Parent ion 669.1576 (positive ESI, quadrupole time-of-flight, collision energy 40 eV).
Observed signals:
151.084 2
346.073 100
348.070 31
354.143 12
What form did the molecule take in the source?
[2M+Na]+
Which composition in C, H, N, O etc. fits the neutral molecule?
C15H15ClFN3O2
Sum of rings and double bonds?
9
Annotated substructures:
amide; benzene ring; indole; pyrrolidine; aryl fluoride; aryl chloride
What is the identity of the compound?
(2S)-1-(3-chloro-5-fluoro-1H-indole-2-carbonyl)-N-methylpyrrolidine-2-carboxamide
Identify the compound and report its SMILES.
CNC(=O)C1CCCN1C(=O)c1[nH]c2ccc(F)cc2c1Cl
